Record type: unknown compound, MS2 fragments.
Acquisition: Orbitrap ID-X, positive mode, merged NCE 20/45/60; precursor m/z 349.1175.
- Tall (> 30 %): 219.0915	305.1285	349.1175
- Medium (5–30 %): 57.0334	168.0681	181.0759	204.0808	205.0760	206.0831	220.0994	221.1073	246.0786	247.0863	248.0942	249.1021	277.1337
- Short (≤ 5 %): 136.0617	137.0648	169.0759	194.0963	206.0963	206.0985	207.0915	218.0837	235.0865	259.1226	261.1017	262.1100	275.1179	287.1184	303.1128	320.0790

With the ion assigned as [M+H]+, the free molecule has mass 349.1175 - 1.0073 = 348.1102.
Within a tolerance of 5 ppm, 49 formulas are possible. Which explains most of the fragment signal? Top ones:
C10H14F2N8O4 -1.1 ppm, 95%
C12H17F5N2O4 -1.8 ppm, 86%
C20H16N2O4 -2.3 ppm, 95%
C11H18FN6O4P -2.6 ppm, 84%
C13H21F4O4P -3.3 ppm, 82%
Tie-break: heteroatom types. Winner C20H16N2O4 (-2.3 ppm, RDBE 14); runner-up C10H14F2N8O4 needs more element kinds.
Can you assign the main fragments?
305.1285 C19H17N2O2+, loss of carbon dioxide (CO2)
249.1021 C16H13N2O+, loss of C4H4O3
248.0942 C16H12N2O+, loss of C4H5O3
221.1073 C15H13N2+, loss of C5H4O4
220.0994 C15H12N2+, loss of C5H5O4
219.0915 C15H11N2+, loss of C5H6O4
205.0760 C14H9N2+, loss of C6H8O4
Substructures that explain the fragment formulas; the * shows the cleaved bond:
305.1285 *Cc1c(C(*)(O)CC)cc2n(c1=O)Cc1cc3ccccc3nc1-2
249.1021 *Cc1c(*)cc2n(c1=O)Cc1cc3ccccc3nc1-2
248.0942 *Cc1c(*)cc2n(c1=O)Cc1cc3ccccc3nc1-2
Chemical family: Alkaloids and derivatives > Camptothecins
Organism(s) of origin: Camptotheca acuminata, Nothapodytes nimmoniana, Ophiorrhiza pumila, Ophiorrhiza liukiuensis, among others
Annotated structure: camptothecin (C20H16N2O4), CCC1(O)C(=O)OCc2c1cc1n(c2=O)Cc2cc3ccccc3nc2-1
